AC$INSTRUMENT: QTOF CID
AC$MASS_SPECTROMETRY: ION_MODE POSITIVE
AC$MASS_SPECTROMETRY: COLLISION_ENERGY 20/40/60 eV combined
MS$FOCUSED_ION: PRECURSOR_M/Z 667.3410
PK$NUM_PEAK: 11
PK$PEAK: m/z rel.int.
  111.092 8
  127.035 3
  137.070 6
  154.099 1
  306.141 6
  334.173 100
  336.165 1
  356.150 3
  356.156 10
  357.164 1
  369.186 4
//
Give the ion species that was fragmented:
[2M+H]+
Monoisotopic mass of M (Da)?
333.1653
PRECURSOR_FORMULA:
C36H43F4N6O2+
Note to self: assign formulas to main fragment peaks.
334.173 C18H22F2N3O+, 306.141 C16H18F2N3O+, 137.070 C7H9N2O+, 127.035 C7H5F2+, 111.092 C6H11N2+
Looking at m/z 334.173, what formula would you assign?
C18H22F2N3O+
Which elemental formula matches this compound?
C18H21F2N3O
Calculate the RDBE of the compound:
9
Anyone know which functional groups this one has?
amide; benzene ring; pyrazole; aryl fluoride
Report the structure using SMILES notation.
c1(C2(CNC(=O)c3c(C)nn(C)c3C)CCC2)c(F)cccc1F
Compound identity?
N-{[1-(2,6-difluorophenyl)cyclobutyl]methyl}-1,3,5-trimethyl-1H-pyrazole-4-carboxamide
